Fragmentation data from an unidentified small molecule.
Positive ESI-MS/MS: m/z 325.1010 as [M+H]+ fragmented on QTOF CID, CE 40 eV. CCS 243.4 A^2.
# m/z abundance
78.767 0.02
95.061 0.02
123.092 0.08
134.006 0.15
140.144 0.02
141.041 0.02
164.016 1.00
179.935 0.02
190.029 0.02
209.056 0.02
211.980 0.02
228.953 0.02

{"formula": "C18H16N2O2S", "smiles": "O=C(Cn1ccc2ccsc2c1=O)N1CCCc2ccccc21", "name": "6-[2-oxo-2-(1,2,3,4-tetrahydroquinolin-1-yl)ethyl]-6H,7H-thieno[2,3-c]pyridin-7-one"}
